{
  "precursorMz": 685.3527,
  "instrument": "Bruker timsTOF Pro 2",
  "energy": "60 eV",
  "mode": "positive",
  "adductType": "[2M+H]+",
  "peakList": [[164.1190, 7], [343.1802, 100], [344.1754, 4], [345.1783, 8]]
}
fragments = 164.1190 C9H14N3+
formula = C15H26N4O3S
smiles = CC(C)c1nnc2n1CC(NS(=O)(=O)CC1CCCCO1)CC2
